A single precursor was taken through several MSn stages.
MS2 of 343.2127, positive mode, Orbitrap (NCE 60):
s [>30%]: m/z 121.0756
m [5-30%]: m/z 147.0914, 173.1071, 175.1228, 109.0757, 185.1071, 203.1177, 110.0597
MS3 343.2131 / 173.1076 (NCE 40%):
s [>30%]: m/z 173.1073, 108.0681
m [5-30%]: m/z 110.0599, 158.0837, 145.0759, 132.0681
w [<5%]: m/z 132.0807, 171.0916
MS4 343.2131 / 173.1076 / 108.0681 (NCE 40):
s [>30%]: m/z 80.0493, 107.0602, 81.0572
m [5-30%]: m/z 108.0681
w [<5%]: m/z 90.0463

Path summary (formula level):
C19H27N4O2+, minus C8H14N2O2 gives C11H13N2+, minus C5H5 gives C6H8N2+
Adduct	[M+H]+
Formula	C19H26N4O2
Smiles	Cc1ccc(N2CCC(C(=O)N3CCN(C4CC4)C(=O)C3)CC2)nc1
Name	1-cyclopropyl-4-[1-(5-methylpyridin-2-yl)piperidine-4-carbonyl]piperazin-2-one
